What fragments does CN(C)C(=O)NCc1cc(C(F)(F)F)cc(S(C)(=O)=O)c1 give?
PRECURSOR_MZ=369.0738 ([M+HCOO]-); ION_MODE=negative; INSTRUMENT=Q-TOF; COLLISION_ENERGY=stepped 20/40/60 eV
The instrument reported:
**over 30%** 323.0685
**5 to 30%** 160.0144 / 223.0048 / 278.0110
**up to 5%** 78.9859 / 303.0625
CCS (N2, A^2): 176.8
